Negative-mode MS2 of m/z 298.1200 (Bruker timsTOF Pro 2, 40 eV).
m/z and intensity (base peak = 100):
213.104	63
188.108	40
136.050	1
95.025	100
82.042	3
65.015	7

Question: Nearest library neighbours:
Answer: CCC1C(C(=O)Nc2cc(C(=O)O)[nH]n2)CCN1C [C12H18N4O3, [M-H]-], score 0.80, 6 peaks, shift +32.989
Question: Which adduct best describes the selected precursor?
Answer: [M-H]-
Question: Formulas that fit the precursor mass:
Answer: C16H17N3O3 (+1.0 ppm), C10H23Cl2N5O (-2.3 ppm), C13H21ClF3NO (+3.0 ppm), C11H17F4N3O2 (+5.3 ppm), C16H20ClF2N (+6.8 ppm); 32 CHNOPSFCl formulas within 10 ppm
Question: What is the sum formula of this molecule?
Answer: C16H17N3O3
Question: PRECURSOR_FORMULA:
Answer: C16H16N3O3-
Question: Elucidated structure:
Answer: CC1(c2ccccc2)CC(C(=O)Nc2cc(C(=O)O)[nH]n2)C1
Question: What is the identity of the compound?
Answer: 3-(3-methyl-3-phenylcyclobutaneamido)-1H-pyrazole-5-carboxylic acid
